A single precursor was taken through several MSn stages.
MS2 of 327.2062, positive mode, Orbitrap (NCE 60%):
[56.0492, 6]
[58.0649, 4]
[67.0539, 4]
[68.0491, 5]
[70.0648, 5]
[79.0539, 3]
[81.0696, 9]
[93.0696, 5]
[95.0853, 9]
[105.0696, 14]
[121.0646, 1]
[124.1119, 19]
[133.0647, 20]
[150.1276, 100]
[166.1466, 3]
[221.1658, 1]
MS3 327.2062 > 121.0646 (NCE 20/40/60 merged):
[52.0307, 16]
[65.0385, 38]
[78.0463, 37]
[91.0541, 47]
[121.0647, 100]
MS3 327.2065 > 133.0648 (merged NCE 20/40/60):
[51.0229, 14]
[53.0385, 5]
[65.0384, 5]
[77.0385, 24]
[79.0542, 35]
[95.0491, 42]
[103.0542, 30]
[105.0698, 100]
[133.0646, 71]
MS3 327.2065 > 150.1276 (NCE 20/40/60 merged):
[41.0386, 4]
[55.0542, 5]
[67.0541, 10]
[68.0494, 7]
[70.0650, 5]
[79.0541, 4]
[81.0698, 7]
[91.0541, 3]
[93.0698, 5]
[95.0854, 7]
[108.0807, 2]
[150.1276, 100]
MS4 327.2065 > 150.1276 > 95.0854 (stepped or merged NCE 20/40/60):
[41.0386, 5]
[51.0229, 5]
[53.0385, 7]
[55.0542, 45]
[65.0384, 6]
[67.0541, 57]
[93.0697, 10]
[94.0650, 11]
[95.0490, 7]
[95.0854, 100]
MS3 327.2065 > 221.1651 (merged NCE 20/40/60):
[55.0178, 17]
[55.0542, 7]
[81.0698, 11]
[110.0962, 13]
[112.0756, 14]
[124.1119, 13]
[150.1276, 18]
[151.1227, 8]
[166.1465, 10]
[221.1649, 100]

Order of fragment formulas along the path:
C20H27N2O2+ -(C12H18N2O)-> C8H9O+
C20H27N2O2+ -(C11H18N2O)-> C9H9O+
C20H27N2O2+ -(C10H11NO2)-> C10H16N+ -(C3H5N)-> C7H11+
C20H27N2O2+ -(C7H6O)-> C13H21N2O+
Adduct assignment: [M+H]+
Formula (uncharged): C20H26N2O2
Annotation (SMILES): O1c2ccccc2CCC1C(=O)N1CC(N2CC3CCCC3C2)C1
